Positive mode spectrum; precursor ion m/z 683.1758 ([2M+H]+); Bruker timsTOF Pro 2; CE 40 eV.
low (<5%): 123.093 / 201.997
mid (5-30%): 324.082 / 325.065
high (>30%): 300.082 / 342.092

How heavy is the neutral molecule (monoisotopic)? 341.0846
What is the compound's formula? C14H16FN3O4S
Key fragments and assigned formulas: 325.065 C14H14FN2O4S+
Substructure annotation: amide, lactam, sulfonamide, benzene ring, pyrrolidine, aryl fluoride
Elucidated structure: NS(=O)(=O)c1ccc(C(=O)N2C3CCC2CC(=O)NC3)c(F)c1
